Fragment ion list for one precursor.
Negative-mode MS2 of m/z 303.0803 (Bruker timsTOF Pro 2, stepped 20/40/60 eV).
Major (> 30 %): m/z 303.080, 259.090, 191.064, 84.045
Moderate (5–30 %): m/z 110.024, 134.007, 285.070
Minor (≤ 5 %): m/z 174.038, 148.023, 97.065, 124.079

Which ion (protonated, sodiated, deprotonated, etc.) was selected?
[M-H]-
Precursor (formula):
C15H15N2O3S-
What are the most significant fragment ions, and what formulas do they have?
259.090 C14H15N2OS-; 191.064 C10H11N2S-; 134.007 C7H4NS-; 110.024 C5H4NO2-; 84.045 C4H6NO-
What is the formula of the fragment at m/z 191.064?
C10H11N2S-
Give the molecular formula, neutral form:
C15H16N2O3S
Groups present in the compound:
carboxylic acid; amide; benzene ring; thiazole
Compound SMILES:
O=C(O)C1CC1C(=O)NCCCc1nc2ccccc2s1
Compound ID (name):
2-{[3-(1,3-benzothiazol-2-yl)propyl]carbamoyl}cyclopropane-1-carboxylic acid
